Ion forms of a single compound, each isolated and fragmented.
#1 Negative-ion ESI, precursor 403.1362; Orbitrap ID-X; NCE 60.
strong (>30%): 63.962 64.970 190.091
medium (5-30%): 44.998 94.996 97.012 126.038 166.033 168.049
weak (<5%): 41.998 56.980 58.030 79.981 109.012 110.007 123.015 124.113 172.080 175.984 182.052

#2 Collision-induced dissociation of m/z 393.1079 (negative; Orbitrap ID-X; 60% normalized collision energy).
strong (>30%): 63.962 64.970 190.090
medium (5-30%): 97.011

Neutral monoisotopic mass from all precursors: 358.1380 from 403.1362 as [M+HCOO]-; 358.1385 from 393.1079 as [M+Cl]-.
1. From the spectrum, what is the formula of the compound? C16H26N2O3S2
2. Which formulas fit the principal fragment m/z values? from the [M+Cl]- precursor, 190.090 C8H16NO2S-, 97.011 C5H5S-, 64.970 HO2S-, 63.962 O2S-
3. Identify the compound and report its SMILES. CC(=O)NCCc1ccc(S(=O)(=O)NC2CCCCCCC2)s1
